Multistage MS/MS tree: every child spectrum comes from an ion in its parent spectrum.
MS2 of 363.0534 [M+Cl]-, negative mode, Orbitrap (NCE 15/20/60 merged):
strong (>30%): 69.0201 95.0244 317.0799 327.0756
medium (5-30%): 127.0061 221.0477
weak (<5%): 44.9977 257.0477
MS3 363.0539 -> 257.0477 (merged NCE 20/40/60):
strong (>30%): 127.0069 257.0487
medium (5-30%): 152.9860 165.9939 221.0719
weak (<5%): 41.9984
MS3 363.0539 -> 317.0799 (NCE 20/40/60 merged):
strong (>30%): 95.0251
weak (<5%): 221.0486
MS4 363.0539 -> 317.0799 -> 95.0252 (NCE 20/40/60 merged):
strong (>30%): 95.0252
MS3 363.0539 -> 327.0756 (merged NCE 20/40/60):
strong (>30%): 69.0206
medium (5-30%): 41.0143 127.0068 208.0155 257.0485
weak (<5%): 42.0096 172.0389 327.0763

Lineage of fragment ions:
C15H13Cl2N6O- -(ClH)-> C15H12ClN6O-
State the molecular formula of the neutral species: C15H13ClN6O. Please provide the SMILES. O=C(Nc1ccc(Cl)cn1)C(Cc1ccccc1)n1cnnn1.
